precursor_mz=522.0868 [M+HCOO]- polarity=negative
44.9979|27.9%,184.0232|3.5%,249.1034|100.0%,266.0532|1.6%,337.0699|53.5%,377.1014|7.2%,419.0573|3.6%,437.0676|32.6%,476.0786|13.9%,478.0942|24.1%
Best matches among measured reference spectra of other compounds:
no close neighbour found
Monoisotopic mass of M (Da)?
477.0883
What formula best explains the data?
C21H15F4N5O2S
Output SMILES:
CNC(=O)c1ccc(N2C(=S)N(c3cnc(C#N)c(C(F)(F)F)c3)C(=O)C23CCC3)cc1F
Common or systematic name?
apalutamide
Instrument:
Orbitrap ID-X
Which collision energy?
NCE 20
